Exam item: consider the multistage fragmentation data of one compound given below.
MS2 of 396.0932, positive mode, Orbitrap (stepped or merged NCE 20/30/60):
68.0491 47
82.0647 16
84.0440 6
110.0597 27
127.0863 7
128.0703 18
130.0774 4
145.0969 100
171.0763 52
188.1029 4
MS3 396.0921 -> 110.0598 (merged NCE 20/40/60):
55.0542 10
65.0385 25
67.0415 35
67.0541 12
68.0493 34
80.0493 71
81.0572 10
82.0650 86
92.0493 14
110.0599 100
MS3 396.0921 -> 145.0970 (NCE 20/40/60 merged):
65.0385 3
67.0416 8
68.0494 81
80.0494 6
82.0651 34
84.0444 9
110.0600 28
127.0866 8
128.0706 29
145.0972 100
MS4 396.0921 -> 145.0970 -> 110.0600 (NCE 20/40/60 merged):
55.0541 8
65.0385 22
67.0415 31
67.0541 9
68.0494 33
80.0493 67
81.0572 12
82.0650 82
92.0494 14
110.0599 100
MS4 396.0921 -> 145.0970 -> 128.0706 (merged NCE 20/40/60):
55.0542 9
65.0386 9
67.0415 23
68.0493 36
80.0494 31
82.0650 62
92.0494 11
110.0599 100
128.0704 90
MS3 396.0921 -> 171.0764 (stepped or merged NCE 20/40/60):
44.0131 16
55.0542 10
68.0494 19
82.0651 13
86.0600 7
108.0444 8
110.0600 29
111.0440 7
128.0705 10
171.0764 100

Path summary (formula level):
C17H23BrN3O3+ -(C11H15BrN2O2)-> C6H8NO+
C17H23BrN3O3+ -(C11H10BrNO)-> C6H13N2O2+ -(H5NO)-> C6H8NO+
C17H23BrN3O3+ -(C11H10BrNO)-> C6H13N2O2+ -(H3N)-> C6H10NO2+
C17H23BrN3O3+ -(C10H12BrN)-> C7H11N2O3+
- State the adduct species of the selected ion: [M+H]+
- Formula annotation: C17H22BrN3O3
- Proposed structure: NC(=O)CC1CN(C(=O)NCC2(c3cccc(Br)c3)CC2)CC1O
